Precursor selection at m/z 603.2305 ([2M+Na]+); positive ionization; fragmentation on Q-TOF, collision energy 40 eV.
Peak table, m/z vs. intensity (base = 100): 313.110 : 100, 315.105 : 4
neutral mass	290.1201
formula	C14H18N4OS
